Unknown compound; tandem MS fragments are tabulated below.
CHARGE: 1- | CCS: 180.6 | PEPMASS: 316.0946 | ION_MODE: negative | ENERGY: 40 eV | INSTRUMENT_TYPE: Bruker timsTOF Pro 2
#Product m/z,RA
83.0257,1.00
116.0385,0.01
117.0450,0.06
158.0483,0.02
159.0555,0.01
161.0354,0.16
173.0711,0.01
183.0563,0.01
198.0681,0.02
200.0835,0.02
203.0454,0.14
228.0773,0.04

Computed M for [M-H]-: 316.0946 + 1.0073 = 317.1019
Candidates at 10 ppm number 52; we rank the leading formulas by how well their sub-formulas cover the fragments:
C15H15N3O5 +2.2 ppm, 100%
C13H20NO6P -3.0 ppm, 100%
C10H16ClN7O3 +4.9 ppm, 100%
C9H16N7O4P +5.5 ppm, 100%
C13H12FN7O2 -5.6 ppm, 100%
Coverage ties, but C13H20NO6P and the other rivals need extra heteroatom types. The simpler C15H15N3O5 is right (+2.2 ppm; RDBE 10).
Can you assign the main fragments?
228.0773 C12H10N3O2-, loss of C3H4O3
117.0450 C7H5N2-, loss of C8H9NO5
83.0257 C3H3N2O-, loss of C12H11NO4
Putative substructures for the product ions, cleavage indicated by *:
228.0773 *CCN(*)C(=O)c1cccc(-c2noc(C)n2)c1
83.0257 *c1noc(C)n1
Assigned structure Cc1nc(-c2cccc(C(=O)N3CCOCC3C(=O)O)c2)no1; molecular formula C15H15N3O5.
